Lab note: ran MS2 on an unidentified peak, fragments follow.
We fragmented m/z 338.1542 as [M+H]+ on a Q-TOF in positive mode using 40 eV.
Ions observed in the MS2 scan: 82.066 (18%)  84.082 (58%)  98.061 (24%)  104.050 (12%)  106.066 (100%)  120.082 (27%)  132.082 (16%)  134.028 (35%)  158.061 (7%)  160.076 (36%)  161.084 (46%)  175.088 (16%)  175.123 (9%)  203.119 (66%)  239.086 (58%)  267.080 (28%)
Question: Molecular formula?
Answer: C16H23N3O3S
Question: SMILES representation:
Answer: CCN(C1CCN(c2ccccc2)C1=O)S(=O)(=O)N1CCCC1
